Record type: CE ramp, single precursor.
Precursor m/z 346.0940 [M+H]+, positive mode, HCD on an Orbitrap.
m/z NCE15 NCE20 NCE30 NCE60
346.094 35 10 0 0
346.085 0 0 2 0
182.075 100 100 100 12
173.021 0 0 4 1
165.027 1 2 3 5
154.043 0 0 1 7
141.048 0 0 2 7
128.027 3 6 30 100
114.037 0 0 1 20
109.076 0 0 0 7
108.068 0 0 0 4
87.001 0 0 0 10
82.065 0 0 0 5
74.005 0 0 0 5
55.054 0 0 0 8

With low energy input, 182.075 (C8H12N3S+) is the prominent product ion; with high energy input, 128.027 (C4H6N3S+) is.
Fragments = 182.075 C8H12N3S+; 128.027 C4H6N3S+; 87.001 C2H3N2S+
Formula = C13H14F3N5OS
Smiles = Cc1nsc(N2CCC(Oc3nccc(C(F)(F)F)n3)CC2)n1
